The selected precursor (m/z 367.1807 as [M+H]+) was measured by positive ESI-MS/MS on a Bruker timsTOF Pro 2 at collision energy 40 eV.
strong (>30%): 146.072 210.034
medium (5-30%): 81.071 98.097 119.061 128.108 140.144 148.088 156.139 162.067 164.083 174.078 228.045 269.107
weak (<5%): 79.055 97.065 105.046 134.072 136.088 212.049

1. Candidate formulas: C17H26N4O3S (+2.4 ppm), C11H26ClF3N6O2 (-6.5 ppm), C19H27ClN2O3 (+6.6 ppm); 61 CHNOPSFCl formulas within 10 ppm
2. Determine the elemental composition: C17H26N4O3S
3. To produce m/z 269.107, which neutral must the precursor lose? C6H10O
4. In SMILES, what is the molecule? CCCN(CC1CCCCO1)S(=O)(=O)c1cnc2c(c1)c(C)nn2C
